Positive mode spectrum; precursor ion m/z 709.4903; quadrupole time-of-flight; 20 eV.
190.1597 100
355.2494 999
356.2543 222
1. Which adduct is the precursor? [2M+H]+
2. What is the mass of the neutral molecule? 354.2420
3. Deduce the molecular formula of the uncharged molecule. C21H30N4O
4. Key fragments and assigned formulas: 355.2494 C21H31N4O+; 190.1597 C13H20N+
5. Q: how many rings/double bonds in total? 9
6. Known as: 7-tert-butyl-N-[1-(5-methyl-1H-pyrazol-3-yl)propan-2-yl]-1,2,3,4-tetrahydroisoquinoline-2-carboxamide
7. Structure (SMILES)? c1cc(C(C)(C)C)cc2c1CCN(C(=O)NC(C)Cc1cc(C)[nH]n1)C2
